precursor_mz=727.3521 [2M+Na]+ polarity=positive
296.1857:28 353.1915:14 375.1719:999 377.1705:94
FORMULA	C18H28N2O3S
PRECURSOR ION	C36H56N4NaO6S2+
INSTRUMENT	Bruker timsTOF Pro 2
COLLISION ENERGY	40 eV
CCS	271.2
